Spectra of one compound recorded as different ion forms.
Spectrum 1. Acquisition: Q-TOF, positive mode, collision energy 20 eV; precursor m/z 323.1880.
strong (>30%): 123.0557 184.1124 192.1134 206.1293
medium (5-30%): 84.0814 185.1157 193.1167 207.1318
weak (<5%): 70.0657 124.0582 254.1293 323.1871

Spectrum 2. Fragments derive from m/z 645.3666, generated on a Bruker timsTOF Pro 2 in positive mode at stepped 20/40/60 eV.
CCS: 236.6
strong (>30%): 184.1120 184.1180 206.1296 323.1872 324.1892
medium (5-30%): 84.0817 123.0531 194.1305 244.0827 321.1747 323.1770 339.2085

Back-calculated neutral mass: 322.1807 from 323.1880 as [M+H]+, 322.1797 from 645.3666 as [2M+H]+.
Question: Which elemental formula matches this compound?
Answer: C19H22N4O
Question: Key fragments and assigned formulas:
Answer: from the [2M+H]+ precursor, 323.1872 C19H23N4O+; 206.1296 C11H16N3O+; 194.1305 C10H16N3O+; 184.1120 C13H14N+; 84.0817 C5H10N+
Question: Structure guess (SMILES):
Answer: CCc1cc(C(=O)N2CCCCC2c2cc3ccccc3[nH]2)[nH]n1
